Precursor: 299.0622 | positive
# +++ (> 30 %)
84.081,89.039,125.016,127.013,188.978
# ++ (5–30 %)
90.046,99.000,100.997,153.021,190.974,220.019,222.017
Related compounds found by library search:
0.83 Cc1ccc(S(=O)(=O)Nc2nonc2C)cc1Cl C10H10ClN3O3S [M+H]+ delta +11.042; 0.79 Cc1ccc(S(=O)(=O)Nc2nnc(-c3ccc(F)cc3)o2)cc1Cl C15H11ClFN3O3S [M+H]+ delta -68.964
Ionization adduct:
[M+H]+
Provide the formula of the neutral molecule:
C13H15ClN2O2S
Structure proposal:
Cc1ccc(Cl)c(S(=O)(=O)N(C)C2(C#N)CCC2)c1
Instrument:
Bruker timsTOF Pro 2
CE:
stepped 20/40/60 eV
CCS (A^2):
172.2
